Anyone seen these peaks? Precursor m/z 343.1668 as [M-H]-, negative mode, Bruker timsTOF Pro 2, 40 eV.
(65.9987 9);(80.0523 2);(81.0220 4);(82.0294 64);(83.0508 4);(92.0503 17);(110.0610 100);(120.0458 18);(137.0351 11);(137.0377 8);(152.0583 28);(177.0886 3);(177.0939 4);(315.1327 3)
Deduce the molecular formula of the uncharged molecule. C19H24N2O4
Top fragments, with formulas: 152.0583 C7H8N2O2-, 137.0351 C6H5N2O2-, 120.0458 C7H6NO-, 110.0610 C6H8NO-, 92.0503 C6H6N-, 83.0508 C5H7O-, 82.0294 C4H4NO-, 81.0220 C4H3NO-
Write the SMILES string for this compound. CCc1noc(C)c1C(=O)NCc1cccc(OCC2CCCO2)c1
